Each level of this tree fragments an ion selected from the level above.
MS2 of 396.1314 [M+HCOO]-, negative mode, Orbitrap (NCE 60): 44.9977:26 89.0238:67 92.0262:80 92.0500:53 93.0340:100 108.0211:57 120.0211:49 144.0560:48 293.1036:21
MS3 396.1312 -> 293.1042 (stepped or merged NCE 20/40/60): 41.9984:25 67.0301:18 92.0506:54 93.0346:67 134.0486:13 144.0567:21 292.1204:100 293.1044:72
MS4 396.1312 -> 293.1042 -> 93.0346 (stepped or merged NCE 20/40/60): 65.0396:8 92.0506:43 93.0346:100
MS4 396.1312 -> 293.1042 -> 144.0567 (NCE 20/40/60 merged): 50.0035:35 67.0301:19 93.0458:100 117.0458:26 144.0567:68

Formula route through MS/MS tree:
C19H18N5O5- -(C3H5NO3)-> C16H13N4O2- -(C10H8N4O)-> C6H5O-
C19H18N5O5- -(C3H5NO3)-> C16H13N4O2- -(C8H7NO2)-> C8H6N3-
Neutral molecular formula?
C18H17N5O3
Any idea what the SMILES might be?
NC(=O)COc1ccc(C(=O)NCc2ccnc(-n3ccnc3)c2)cc1
